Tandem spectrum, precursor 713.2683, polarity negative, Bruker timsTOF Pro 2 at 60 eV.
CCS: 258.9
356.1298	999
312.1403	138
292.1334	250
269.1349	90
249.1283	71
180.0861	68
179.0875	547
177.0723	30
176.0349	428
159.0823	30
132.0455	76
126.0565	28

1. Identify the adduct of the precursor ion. [2M-H]-
2. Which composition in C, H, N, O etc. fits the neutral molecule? C20H20FNO4
3. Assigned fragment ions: 356.1298 C20H19FNO4-; 312.1403 C19H19FNO2-; 292.1334 C19H18NO2-; 179.0875 C11H12FO-; 177.0723 C11H10FO-; 176.0349 C9H6NO3-; 132.0455 C8H6NO-
4. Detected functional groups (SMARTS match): carboxylic acid, amide, benzene ring, aryl fluoride
5. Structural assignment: O=C(O)c1cccc(CNC(=O)C2(c3cccc(F)c3)CCOCC2)c1
6. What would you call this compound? 3-({[4-(3-fluorophenyl)oxan-4-yl]formamido}methyl)benzoic acid
